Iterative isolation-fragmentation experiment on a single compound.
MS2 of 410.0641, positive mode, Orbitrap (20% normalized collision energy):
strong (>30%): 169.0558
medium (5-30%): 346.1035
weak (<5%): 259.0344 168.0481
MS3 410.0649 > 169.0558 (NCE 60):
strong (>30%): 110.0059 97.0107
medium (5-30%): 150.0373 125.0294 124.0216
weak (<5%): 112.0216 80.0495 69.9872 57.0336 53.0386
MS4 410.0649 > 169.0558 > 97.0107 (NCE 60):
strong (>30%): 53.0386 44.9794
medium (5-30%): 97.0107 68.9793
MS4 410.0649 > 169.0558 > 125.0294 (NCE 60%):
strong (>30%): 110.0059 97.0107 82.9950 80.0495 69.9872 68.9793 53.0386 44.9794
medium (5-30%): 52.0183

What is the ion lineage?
C17H17FN3O4S2+ -(C9H6FN2O3S)-> C8H11NOS+ -(C2H4O)-> C6H7NS+
Adduct: [M+H]+
Formula: C17H16FN3O4S2
Smiles: O=c1[nH]ccc2cc(F)c(NS(=O)(=O)c3ccc(N4CCC(O)C4)s3)cc12
